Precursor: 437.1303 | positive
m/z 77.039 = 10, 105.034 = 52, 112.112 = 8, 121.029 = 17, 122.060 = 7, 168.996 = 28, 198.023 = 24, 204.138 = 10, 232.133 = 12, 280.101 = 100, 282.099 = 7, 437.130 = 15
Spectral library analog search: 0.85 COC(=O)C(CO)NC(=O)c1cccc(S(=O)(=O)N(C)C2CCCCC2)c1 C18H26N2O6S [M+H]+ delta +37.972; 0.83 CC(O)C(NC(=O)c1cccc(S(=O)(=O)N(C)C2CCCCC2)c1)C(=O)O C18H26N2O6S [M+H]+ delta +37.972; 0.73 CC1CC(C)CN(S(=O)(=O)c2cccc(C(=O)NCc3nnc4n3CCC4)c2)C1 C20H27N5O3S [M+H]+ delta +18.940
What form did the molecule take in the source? [M+H]+
Formula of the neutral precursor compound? C21H25ClN2O4S
Identify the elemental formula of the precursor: C21H26ClN2O4S+
Which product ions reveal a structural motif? 105.034 = benzoyl; 77.039 = phenyl
Structure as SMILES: COc1ccc(Cl)cc1NC(=O)c1cccc(S(=O)(=O)N(C)C2CCCCC2)c1
Instrument: Bruker timsTOF Pro 2
Energy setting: stepped 20/40/60 eV
CCS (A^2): 210.8
